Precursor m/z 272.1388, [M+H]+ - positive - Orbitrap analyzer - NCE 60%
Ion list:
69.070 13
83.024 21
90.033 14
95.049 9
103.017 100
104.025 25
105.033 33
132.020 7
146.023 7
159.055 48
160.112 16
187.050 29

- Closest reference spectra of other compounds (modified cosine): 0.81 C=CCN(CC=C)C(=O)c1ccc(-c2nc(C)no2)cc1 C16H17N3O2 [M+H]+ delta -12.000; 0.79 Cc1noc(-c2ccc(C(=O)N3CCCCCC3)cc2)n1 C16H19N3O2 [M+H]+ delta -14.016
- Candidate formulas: C7H21N5O4S (+0.4 ppm), C10H18ClN7 (+1.1 ppm), C15H17N3O2 (-2.0 ppm), C10H17F4N3O (+2.8 ppm), C7H19ClFN7O (-3.1 ppm); 8 CHNOPSFCl formulas within 5 ppm
- Which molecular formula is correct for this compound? C15H17N3O2
- Precursor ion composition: C15H18N3O2+
- Major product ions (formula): 187.050 C10H7N2O2+; 160.112 C11H14N+; 159.055 C9H7N2O+; 105.033 C7H5O+; 103.017 C7H3O+; 90.033 C6H4N+; 83.024 C3H3N2O+; 69.070 C5H9+
- Which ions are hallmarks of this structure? 105.033 = benzoyl
- Groups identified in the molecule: amide; benzene ring; piperidine
- Resolved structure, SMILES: Cc1noc(-c2ccc(C(=O)N3CCCCC3)cc2)n1
